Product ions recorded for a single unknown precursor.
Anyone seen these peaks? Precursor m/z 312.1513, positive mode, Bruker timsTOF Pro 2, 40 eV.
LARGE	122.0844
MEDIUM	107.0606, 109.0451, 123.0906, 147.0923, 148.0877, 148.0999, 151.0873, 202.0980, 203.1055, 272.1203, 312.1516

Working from [M+H]+: M = 312.1513 - 1.0073 = 311.1440 Da.
28 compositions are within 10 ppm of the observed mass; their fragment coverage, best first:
C18H18FN3O +2.0 ppm, 92%
C11H15F2N9 +7.0 ppm, 88%
C10H17N9O3 -4.5 ppm, 86%
m/z 151.0873 fits C8H11N2O+ from C18H18FN3O but has no sub-formula in C11H15F2N9.
The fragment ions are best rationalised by C18H18FN3O (delta +2.0 ppm, RDBE 11).
Interpreting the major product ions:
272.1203 C15H15FN3O+, loss of C3H4
202.0980 C11H12N3O+, loss of C7H7F
151.0873 C8H11N2O+, loss of C10H8FN
122.0844 C7H10N2+, loss of C11H9FNO
109.0451 C7H6F+, loss of C11H13N3O; fluorobenzyl
Bond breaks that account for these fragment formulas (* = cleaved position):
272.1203 *N(Cc1ccc(F)cc1)C(=O)c1ccnc(N(C)C)c1
202.0980 *N(CC#C)C(=O)c1ccnc(N(C)C)c1
151.0873 *C(=O)c1ccnc(N(C)C)c1
122.0844 *c1ccnc(N(C)C)c1
Record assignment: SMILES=C#CCN(Cc1ccc(F)cc1)C(=O)c1ccnc(N(C)C)c1; formula=C18H18FN3O
